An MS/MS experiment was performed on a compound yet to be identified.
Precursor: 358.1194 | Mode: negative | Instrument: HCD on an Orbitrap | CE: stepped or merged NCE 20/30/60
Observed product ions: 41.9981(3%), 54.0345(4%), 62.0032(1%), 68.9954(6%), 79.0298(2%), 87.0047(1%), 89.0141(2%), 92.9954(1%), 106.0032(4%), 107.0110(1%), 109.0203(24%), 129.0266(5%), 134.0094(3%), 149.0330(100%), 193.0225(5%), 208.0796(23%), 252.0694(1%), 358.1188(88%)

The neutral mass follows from [M-H]- as 358.1194 + 1.0073 = 359.1267 Da.
The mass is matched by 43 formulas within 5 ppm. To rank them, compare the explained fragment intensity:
C16H20F3N3OS -3.5 ppm, 99%
C9H17F4N9S +0.8 ppm, 95%
C9H20F2N7O4P -4.4 ppm, 92%
C13H21N5O5S +0.9 ppm, 90%
Flag: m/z 41.9981 has no C9H17F4N9S-derived formula; C16H20F3N3OS gives CNO-.
Given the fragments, C16H20F3N3OS is the most plausible formula (-3.5 ppm; RDBE 7).
My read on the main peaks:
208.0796 C11H14NOS-, loss of C5H5F3N2
149.0330 C5H4F3N2-, loss of C11H15NOS
129.0266 C5H3F2N2-, loss of C11H16FNOS
109.0203 C5H2FN2-, loss of C11H17F2NOS
68.9954 CF3-, loss of C15H19N3OS
Structural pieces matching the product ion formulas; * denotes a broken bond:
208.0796 *C(=O)Nc1ccsc1C(C)CC(C)C
149.0330 *c1cn(C)nc1C(F)(F)F
68.9954 *C(F)(F)F
Answer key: Penthiopyrad (C16H20F3N3OS); SMILES CC(C)CC(C)c1sccc1NC(=O)c1cn(C)nc1C(F)(F)F
